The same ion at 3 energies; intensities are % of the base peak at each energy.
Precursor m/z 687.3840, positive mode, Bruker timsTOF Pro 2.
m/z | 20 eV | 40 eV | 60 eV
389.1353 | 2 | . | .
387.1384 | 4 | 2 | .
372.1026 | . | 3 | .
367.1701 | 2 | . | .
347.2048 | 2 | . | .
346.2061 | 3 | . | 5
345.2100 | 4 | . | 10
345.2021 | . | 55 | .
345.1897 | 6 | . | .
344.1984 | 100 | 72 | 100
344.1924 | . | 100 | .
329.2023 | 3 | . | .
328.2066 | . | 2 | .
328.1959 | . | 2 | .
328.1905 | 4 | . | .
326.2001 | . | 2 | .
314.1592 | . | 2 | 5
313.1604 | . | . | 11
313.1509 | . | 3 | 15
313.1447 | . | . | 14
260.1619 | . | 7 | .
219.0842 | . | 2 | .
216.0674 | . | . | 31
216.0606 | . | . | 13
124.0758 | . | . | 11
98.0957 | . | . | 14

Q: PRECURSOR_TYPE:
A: [2M+H]+
Q: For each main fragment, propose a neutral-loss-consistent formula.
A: 344.1984 C19H26N3O3+, 216.0674 C12H10NO3+, 124.0758 C7H10NO+, 98.0957 C6H12N+
Q: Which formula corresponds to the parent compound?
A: C19H25N3O3
Q: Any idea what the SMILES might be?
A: CNCC1CCCN(C(=O)c2nc(-c3ccc(OC)cc3)oc2C)C1
